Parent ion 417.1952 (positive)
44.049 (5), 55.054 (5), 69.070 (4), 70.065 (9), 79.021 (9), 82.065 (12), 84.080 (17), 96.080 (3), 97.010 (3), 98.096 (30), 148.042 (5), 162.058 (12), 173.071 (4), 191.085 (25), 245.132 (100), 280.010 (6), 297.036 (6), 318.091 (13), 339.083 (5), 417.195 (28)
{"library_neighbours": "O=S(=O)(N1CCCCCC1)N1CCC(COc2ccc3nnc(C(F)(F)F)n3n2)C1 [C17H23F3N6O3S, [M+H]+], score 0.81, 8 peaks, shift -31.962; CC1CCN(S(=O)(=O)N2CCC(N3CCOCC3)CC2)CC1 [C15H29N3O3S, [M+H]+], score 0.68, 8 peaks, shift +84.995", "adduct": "[M+H]+", "candidate_formulas": "C11H26F2N10O3S (+0.3 ppm), C21H28N4O3S (-0.7 ppm), C21H26ClFN6 (-2.9 ppm), C19H35Cl2FO4 (-4.1 ppm), C18H35ClF2N2S2 (-4.6 ppm); 60 CHNOPSFCl formulas within 5 ppm", "formula": "C21H28N4O3S", "diagnostic_ions": "70.065 = pyrrolinium (proline/pyrrolidine immonium)", "rdbe": "10", "smiles": "C1CCCN(S(=O)(=O)N2CCC(COc3ccc(-c4ccccc4)nn3)C2)CC1", "instrument": "Orbitrap ID-X", "collision_energy": "NCE 20/30/60 merged"}
